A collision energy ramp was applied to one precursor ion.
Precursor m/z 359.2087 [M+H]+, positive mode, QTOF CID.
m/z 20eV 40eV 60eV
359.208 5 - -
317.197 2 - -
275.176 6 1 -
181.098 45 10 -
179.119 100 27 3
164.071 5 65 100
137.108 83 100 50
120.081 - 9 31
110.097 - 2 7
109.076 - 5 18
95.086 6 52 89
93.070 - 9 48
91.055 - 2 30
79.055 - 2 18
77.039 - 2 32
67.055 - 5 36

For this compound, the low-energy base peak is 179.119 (C10H15N2O+) and the high-energy base peak is 164.071 (C9H10NO2+).
Which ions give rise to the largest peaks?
181.098 C9H13N2O2+; 179.119 C10H15N2O+; 164.071 C9H10NO2+; 137.108 C8H13N2+; 120.081 C8H10N+; 109.076 C6H9N2+; 95.086 C7H11+; 93.070 C7H9+
Which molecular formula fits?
C19H26N4O3
What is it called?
N-[1-(5-methyl-1,2,4-oxadiazol-3-yl)cycloheptyl]-4H,5H,6H,7H,8H-cyclohepta[d][1,2]oxazole-3-carboxamide
Proposed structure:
C1CCCc2c(C(=O)NC3(c4noc(C)n4)CCCCCC3)noc2C1
